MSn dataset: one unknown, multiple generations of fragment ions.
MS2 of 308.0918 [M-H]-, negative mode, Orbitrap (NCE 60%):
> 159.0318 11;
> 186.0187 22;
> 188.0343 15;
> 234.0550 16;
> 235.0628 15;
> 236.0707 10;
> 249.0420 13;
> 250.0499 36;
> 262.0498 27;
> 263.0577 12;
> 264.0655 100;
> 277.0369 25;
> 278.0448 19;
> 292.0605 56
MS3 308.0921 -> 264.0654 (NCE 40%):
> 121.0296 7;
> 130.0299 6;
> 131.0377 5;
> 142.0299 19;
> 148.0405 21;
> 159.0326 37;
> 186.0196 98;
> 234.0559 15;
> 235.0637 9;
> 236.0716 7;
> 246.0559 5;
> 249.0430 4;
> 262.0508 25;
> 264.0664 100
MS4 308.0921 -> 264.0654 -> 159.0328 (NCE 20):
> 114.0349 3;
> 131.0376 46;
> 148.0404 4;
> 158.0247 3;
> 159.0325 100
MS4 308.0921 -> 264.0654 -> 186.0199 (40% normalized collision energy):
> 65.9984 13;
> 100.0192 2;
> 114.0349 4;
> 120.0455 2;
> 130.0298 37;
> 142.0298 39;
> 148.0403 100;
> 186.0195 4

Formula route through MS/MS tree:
C18H14NO4- -(C2H4O)-> C16H10NO3- -(C7H5O)-> C9H5NO2-
C18H14NO4- -(C2H4O)-> C16H10NO3- -(C6H6)-> C10H4NO3-
{"formula": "C18H15NO4", "smiles": "COc1cc(OC)c2c(=O)c(C(=O)c3ccccc3)c[nH]c2c1"}
